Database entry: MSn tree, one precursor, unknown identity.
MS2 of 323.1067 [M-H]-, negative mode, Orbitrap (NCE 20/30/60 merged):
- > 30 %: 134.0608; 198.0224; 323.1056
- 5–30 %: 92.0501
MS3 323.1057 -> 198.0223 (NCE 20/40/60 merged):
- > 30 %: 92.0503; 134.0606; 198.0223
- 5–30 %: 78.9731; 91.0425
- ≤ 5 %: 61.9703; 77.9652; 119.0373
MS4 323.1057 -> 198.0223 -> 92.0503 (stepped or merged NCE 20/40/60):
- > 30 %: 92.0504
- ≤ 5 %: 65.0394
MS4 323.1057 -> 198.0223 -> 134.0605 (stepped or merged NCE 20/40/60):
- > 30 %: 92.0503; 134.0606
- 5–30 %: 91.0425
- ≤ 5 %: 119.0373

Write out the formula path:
C15H19N2O4S- -(C7H11NO)-> C8H8NO3S- -(C2H2O3S)-> C6H6N-
formula	C15H20N2O4S
class	Organic oxygen compounds > Organooxygen compounds > Carbonyl compounds
name	acetohexamide
smiles	CC(=O)c1ccc(S(=O)(=O)NC(=O)NC2CCCCC2)cc1
